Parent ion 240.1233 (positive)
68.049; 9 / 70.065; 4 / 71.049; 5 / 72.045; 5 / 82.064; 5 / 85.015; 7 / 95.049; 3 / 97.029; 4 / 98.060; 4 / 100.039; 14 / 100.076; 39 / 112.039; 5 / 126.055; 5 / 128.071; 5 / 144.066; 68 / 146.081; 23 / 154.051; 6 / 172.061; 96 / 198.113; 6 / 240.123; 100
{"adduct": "[M+H-CH3OH]+", "candidate_formulas": "C13H21NO5 (+1.0 ppm), C14H25NS2 (-2.2 ppm), C11H18FN5O2 (-8.2 ppm); 12 CHNOPSFCl formulas within 10 ppm", "formula": "C13H21NO5", "fragments": "198.113 C10H16NO3+, 172.061 C7H10NO4+, 146.081 C6H12NO3+, 144.066 C6H10NO3+, 100.076 C5H10NO+, 100.039 C4H6NO2+, 85.015 C3H3NO2+, 68.049 C4H6N+", "rdbe": "4", "smiles": "COC1(CC(=O)N2CCC(OC)(C(=O)O)C2)CCC1", "name": "3-methoxy-1-[2-(1-methoxycyclobutyl)acetyl]pyrrolidine-3-carboxylic acid", "instrument": "Bruker timsTOF Pro 2", "collision_energy": "20/40/60 eV combined", "ccs": "152.0"}
